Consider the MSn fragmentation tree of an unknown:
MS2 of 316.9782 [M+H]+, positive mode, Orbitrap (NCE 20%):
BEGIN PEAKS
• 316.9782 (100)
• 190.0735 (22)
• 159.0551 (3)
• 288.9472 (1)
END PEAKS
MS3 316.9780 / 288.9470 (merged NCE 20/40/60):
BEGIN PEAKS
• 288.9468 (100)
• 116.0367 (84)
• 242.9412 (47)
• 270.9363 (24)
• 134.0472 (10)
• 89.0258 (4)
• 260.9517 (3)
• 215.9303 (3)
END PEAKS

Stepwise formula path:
C10H10IN2O2+, minus C2H4 gives C8H6IN2O2+
FORMULA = C10H9IN2O2
SMILES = COC(=O)c1ccc2c(I)n(C)nc2c1
